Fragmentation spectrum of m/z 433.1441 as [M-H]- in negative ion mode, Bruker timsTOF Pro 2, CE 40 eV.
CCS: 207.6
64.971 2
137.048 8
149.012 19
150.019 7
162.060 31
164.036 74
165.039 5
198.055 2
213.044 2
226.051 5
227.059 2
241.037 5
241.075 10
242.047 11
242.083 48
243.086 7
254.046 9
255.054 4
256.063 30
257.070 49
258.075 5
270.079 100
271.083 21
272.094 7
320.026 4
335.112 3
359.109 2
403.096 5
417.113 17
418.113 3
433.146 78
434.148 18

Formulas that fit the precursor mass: C21H26N2O6S (+0.5 ppm), C23H31O2PS2 (+2.5 ppm), C18H30N2O6S2 (-7.3 ppm), C18H28ClFN4O3S (-9.4 ppm); 214 CHNOPSFCl formulas within 10 ppm. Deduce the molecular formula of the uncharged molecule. C21H26N2O6S. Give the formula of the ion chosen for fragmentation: C21H25N2O6S-. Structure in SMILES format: COc1cc(O)cc(NC(=O)c2ccc(OC)c(S(=O)(=O)N3CCCCC3C)c2)c1.
